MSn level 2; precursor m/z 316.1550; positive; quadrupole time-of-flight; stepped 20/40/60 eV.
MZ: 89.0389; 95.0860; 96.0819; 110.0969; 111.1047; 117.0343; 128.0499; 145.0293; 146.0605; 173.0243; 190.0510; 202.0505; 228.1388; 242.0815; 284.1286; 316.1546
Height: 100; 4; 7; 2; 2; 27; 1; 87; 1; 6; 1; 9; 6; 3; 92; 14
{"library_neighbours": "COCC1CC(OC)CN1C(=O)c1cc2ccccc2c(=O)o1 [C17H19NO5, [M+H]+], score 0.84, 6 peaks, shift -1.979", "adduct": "[M+H]+", "neutral_mass": "315.1471", "candidate_formulas": "C18H21NO4 (+2.1 ppm), C12H22N5O3P (+5.4 ppm), C16H18FN5O (-5.8 ppm), C9H20F3N7S (+7.7 ppm); 35 CHNOPSFCl formulas within 10 ppm", "formula": "C18H21NO4", "groups": "amide; methoxy; benzene ring; piperidine", "smiles": "COC1CCN(C(=O)c2cc3ccccc3c(=O)o2)CC1(C)C", "name": "3-(4-methoxy-3,3-dimethylpiperidine-1-carbonyl)-1H-isochromen-1-one"}
